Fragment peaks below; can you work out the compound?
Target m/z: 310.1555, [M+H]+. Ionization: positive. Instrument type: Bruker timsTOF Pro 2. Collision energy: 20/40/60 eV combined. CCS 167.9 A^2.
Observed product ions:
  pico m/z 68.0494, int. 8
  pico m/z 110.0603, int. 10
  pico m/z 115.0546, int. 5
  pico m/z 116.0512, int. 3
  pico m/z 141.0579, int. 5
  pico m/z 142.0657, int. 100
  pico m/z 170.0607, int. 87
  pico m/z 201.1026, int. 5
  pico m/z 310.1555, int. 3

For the [M+H]+ case the neutral comes to 310.1555 - 1.0073 = 309.1482 Da.
For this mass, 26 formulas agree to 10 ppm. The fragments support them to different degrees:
C18H19N3O2 +1.6 ppm, 99%
C8H17F2N9O2 +2.9 ppm, 100%
C11H16FN9O +6.6 ppm, 100%
Tie-break: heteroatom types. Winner C18H19N3O2 (+1.6 ppm, RDBE 11); runner-up C8H17F2N9O2 needs more element kinds.
Explained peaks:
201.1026 C12H13N2O+, loss of C6H7NO
170.0607 C11H8NO+, loss of C7H12N2O
142.0657 C10H8N+, loss of C8H12N2O2
141.0579 C10H7N+, loss of C8H13N2O2
110.0603 C6H8NO+, loss of C12H12N2O
68.0494 C4H6N+, loss of C14H14N2O2
Substructures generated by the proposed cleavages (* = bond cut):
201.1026 *N(C)C(=O)Cc1cccc2cccnc12
170.0607 *C(=O)Cc1cccc2cccnc12
142.0657 *Cc1cccc2cccnc12
141.0579 *Cc1cccc2cccnc12
Conclusion: N-[(3,5-dimethyl-1,2-oxazol-4-yl)methyl]-N-methyl-2-(quinolin-8-yl)acetamide, C18H19N3O2, Cc1noc(C)c1CN(C)C(=O)Cc1cccc2cccnc12.
